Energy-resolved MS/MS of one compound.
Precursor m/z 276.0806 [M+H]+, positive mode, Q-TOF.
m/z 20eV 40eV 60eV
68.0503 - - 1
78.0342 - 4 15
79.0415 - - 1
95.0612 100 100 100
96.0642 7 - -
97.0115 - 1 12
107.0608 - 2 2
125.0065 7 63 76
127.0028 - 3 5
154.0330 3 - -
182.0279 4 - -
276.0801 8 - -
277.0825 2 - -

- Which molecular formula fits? C13H13N3O2S
- Deduced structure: Cc1ccc(C(=O)NCC(=O)Nc2ccncc2)s1
